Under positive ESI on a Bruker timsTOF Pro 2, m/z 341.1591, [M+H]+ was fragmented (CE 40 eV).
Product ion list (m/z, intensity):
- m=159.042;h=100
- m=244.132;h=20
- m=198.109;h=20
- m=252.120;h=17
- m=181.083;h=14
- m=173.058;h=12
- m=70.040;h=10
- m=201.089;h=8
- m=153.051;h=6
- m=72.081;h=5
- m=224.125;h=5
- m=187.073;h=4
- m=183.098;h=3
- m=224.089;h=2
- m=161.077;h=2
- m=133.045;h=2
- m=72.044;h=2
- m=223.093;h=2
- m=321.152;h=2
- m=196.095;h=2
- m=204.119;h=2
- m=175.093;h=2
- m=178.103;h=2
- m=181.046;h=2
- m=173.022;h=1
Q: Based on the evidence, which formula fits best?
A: C16H19F3N4O
Q: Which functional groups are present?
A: amide; benzene ring; trifluoromethyl
Q: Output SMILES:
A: CC(C(=O)NCC(C)(C)c1cccc(C(F)(F)F)c1)n1cncn1
Q: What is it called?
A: N-{2-methyl-2-[3-(trifluoromethyl)phenyl]propyl}-2-(1H-1,2,4-triazol-1-yl)propanamide
